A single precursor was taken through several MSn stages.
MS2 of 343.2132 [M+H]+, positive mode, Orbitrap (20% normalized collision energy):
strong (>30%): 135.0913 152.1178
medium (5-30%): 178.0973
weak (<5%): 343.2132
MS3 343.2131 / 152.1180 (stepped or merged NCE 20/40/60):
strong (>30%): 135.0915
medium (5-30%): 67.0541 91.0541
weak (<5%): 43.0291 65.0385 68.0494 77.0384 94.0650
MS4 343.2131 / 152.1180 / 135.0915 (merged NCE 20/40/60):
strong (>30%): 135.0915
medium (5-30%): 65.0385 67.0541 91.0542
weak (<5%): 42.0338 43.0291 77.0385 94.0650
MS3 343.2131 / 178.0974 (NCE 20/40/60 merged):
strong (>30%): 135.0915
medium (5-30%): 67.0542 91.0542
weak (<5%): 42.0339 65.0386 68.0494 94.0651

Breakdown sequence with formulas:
C19H27N4O2+, minus C11H13NO2 gives C8H14N3+, minus H3N gives C8H11N2+
C19H27N4O2+, minus C10H15NO gives C9H12N3O+
formula	C19H26N4O2
smiles	CCCCOc1ccc(NC(=O)NCc2cc(C3CC3)n(C)n2)cc1
